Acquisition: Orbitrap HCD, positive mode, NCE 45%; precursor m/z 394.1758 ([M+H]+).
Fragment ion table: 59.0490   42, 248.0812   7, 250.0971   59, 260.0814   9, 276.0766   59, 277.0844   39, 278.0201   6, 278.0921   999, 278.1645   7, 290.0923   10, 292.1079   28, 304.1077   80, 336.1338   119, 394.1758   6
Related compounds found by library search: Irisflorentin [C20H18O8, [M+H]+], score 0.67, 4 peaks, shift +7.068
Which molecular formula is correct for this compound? C22H23N3O4
Compound: Erlotinib
Tentative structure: C#Cc1cccc(Nc2ncnc3cc(OCCOC)c(OCCOC)cc23)c1
